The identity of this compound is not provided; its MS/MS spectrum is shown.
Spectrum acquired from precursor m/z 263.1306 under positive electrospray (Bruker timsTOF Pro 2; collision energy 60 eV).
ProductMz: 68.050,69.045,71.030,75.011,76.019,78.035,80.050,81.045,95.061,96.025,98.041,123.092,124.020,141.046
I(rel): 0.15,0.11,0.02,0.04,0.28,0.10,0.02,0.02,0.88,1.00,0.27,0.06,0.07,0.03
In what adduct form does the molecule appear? [M+H]+. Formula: C13H15FN4O. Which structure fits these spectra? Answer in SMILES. CCn1cc(C(C)NC(=O)c2cncc(F)c2)cn1.
